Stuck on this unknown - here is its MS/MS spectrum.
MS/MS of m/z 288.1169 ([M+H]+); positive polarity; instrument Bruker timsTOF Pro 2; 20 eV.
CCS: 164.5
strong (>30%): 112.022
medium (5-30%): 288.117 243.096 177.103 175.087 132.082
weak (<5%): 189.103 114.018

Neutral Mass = 287.1092
Precursor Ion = C15H18N3OS+
Fragments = 243.096 C14H15N2S+, 189.103 C11H13N2O+, 177.103 C10H13N2O+, 175.087 C10H11N2O+, 132.082 C9H10N+, 112.022 C5H6NS+
Neutral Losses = CH3NO (formamide (or NH3 + CO)) to 243.096
Formula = C15H17N3OS
Rdbe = 9
Groups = amide, tertiary amine, benzene ring, thiazole
Smiles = Cc1ncc(CN2Cc3ccccc3CC2C(N)=O)s1
